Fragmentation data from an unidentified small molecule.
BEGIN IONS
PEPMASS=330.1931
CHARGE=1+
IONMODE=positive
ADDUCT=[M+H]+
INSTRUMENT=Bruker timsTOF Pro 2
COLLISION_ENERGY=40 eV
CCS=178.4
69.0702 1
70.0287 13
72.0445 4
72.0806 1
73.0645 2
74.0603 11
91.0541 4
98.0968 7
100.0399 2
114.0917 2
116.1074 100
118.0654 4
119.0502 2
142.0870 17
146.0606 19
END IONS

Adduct [M+H]+ -> M = 330.1931 - 1.0073 = 329.1858 Da
Mass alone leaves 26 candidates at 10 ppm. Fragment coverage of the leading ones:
C14H24FN5O3 -1.5 ppm, 90%
C17H23N5O2 +2.0 ppm, 100%
C12H24ClN9 +4.6 ppm, 90%
Unlike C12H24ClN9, C17H23N5O2 can explain m/z 142.0870, namely as C7H12NO2+.
Selected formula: C17H23N5O2 (error +2.0 ppm, RDBE 9).
My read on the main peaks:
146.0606 C9H8NO+, loss of C8H16N4O
142.0870 C7H12NO2+, loss of C10H12N4
118.0654 C8H8N+, loss of C9H16N4O2
116.1074 C6H14NO+, loss of C11H10N4O
98.0968 C6H12N+, loss of C11H12N4O2
91.0541 C7H7+, loss of C10H17N5O2; benzyl/tropylium
74.0603 C3H8NO+, loss of C14H16N4O
72.0445 C3H6NO+, loss of C14H18N4O
70.0287 C3H4NO+, loss of C14H20N4O
Which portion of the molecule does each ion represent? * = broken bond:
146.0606 *Cc1ccc(CNC(*)=O)cc1
142.0870 *C(=O)N1CCOC(CC)C1
118.0654 *Cc1ccc(CN*)cc1
116.1074 *N1CCOC(CC)C1
Taken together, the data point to n1cncn1Cc1ccc(CNC(=O)N2CCOC(CC)C2)cc1 (C17H23N5O2).
